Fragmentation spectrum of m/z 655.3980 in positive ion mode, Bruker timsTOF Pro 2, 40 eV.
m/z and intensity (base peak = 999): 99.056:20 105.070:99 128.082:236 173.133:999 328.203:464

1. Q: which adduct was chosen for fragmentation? [2M+H]+
2. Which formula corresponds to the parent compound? C19H25N3O2
3. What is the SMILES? C1CCCC(C(=O)NCc2nnc(CC)o2)(c2ccccc2C)C1
